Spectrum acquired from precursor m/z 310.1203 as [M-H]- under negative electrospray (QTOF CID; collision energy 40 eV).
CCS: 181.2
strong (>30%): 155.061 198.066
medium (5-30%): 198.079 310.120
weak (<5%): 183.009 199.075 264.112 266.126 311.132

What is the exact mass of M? 311.1270
Assigned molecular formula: C17H17N3O3
Determine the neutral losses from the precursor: CO2 (carbon dioxide) to 266.126
Total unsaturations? 11
Deduced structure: O=C(NC1CCCC1C(=O)O)c1ccc(-c2ccccn2)nc1
